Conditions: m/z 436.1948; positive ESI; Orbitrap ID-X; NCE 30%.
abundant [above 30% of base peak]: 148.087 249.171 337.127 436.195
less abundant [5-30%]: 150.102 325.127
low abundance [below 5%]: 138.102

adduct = [M+H]+
formula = C21H24F3N5O2
smiles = Cn1c(CNC(=O)C2CCC2)nc2c1CN(C(=O)Nc1ccc(C(F)(F)F)cc1)CC2
